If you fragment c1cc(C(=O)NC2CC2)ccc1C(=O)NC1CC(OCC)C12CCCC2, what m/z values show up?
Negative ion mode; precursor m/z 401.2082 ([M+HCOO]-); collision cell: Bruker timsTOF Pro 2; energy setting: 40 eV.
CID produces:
strong (>30%): 160.077 229.099 272.166 309.160 355.201
medium (5-30%): 159.068 187.064 202.087 214.075 226.124 282.150
weak (<5%): 256.138
CCS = 206.6
